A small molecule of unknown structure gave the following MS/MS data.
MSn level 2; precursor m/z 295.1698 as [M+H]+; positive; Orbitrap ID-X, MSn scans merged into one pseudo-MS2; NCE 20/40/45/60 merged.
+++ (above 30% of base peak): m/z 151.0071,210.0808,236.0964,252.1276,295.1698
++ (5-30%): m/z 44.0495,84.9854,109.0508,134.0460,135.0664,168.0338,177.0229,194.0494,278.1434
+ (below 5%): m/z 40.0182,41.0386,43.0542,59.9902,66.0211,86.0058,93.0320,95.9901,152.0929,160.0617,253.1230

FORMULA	C13H22N6S
SMILES	CCCNc1nc(SCCC)nc2c1cnn2CCN
